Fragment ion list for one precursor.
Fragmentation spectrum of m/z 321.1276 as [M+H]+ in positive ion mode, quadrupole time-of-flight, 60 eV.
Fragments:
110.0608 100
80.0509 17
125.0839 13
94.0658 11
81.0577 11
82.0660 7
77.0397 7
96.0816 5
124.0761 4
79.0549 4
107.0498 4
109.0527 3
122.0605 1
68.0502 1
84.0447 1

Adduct [M+H]+ -> M = 321.1276 - 1.0073 = 320.1203 Da
Formula: C16H20N2O3S, +2.7 ppm, RDBE 8 (one of 56 candidates at 10 ppm).
How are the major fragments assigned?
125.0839 C7H11NO+, loss of C9H10NO2S
110.0608 C6H8NO+, loss of C10H13NO2S
94.0658 C6H8N+, loss of C10H13NO3S
82.0660 C5H8N+, loss of C11H13NO3S
81.0577 C5H7N+, loss of C11H14NO3S
80.0509 C5H6N+, loss of C11H15NO3S
77.0397 C6H5+, loss of C10H16N2O3S; phenyl
Pretty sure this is CSCC(=O)Nc1ccc(OCc2ncc(C(C)C)o2)cc1 - formula checks out as C16H20N2O3S.
